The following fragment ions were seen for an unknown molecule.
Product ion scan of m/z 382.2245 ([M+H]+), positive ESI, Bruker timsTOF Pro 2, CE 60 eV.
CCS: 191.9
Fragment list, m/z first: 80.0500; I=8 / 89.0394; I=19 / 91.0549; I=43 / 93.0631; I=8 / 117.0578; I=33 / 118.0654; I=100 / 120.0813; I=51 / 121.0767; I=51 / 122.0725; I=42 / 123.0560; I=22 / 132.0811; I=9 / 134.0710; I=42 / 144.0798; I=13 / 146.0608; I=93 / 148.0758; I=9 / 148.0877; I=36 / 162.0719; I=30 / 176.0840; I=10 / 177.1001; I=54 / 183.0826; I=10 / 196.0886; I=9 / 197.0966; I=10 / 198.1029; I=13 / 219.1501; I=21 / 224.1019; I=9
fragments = 146.0608 C9H8NO+; 122.0725 C6H8N3+; 120.0813 C8H10N+; 118.0654 C8H8N+; 91.0549 C7H7+
formula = C21H27N5O2
rdbe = 11
groups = amide; aniline nitrogen; benzene ring; pyrazole
smiles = N(C)(C(=O)c1cc(NCc2cc(-c3cnn(C)c3C)no2)ccc1C)C(C)C
